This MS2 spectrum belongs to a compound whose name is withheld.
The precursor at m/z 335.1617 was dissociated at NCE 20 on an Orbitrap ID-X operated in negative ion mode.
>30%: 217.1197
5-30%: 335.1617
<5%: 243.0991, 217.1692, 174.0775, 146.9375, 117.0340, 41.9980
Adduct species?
[M-H]-
What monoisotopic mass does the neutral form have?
336.1699
What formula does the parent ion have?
C18H19N6O-
Which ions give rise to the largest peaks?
243.0991 C11H11N6O-, 217.1197 C10H13N6-
m/z 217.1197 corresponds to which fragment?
C10H13N6-
Which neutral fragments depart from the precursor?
C7H8 (toluene) to 243.0991
Are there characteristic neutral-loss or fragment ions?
41.9980 = cyanate
Give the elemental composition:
C18H20N6O
From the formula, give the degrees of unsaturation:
12
What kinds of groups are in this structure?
amide; benzene ring; pyrazole; pyrimidine
Which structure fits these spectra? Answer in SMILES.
Cc1nc(NCCNC(=O)Cc2ccccc2)cc(-n2cccn2)n1
